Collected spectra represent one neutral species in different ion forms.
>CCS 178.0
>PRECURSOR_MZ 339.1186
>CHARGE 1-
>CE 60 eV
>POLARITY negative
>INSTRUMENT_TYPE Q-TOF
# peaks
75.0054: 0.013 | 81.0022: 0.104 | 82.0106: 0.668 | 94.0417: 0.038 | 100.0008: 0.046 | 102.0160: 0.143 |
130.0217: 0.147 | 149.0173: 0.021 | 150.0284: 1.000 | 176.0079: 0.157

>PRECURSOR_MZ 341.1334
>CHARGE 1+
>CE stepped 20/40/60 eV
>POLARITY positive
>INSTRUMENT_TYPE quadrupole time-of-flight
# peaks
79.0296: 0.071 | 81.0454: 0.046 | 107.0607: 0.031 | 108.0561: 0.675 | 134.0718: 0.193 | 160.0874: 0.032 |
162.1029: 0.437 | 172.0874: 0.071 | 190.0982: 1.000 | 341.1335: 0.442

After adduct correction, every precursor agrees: 340.1259 from 339.1186 as [M-H]-; 340.1261 from 341.1334 as [M+H]+.
FORMULA	C14H15F3N6O
FRAGMENTS	from the [M-H]- precursor, 176.0079 C5HF3N3O-, 150.0284 C4H3F3N3-, 130.0217 C4H2F2N3-, 102.0160 C4H2F2N-, 100.0008 C4F2N-
SMILES	O=C(Nc1cc(C(F)(F)F)n[nH]1)C1CCN(c2cnccn2)CC1
